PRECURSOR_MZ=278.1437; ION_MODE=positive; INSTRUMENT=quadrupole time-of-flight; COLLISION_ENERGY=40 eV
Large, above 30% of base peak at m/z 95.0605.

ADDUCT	[M+H]+
NEUTRAL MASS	277.1361
FORMULA	C13H19N5S
SMILES	Cn1cc(CNc2nnc(CC3CCCC3)s2)cn1
